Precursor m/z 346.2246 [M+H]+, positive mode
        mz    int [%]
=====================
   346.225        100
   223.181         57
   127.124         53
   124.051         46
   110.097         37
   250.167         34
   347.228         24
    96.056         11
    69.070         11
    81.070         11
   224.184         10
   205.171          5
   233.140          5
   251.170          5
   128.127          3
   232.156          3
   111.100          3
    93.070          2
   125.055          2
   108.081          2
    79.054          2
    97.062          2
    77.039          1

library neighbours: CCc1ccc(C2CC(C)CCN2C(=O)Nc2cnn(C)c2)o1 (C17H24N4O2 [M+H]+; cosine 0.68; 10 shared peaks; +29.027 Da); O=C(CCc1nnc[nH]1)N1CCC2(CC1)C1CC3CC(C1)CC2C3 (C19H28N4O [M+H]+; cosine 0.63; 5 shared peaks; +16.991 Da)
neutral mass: 345.2165
formula: C18H27N5O2
precursor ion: C18H28N5O2+
groups: amide, pyrrolidine
smiles: Cc1n[nH]c(CC(=O)N2CC3CCC(NC(=O)C4CCCC4)C3C2)n1
instrument: Bruker timsTOF Pro 2
collision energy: stepped 20/40/60 eV
ccs: 182.1
